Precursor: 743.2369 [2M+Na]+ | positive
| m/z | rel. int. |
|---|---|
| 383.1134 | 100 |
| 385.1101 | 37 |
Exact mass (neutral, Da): 360.1241. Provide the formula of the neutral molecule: C19H21ClN2O3. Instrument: Bruker timsTOF Pro 2. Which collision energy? stepped 20/40/60 eV. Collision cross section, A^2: 264.7.
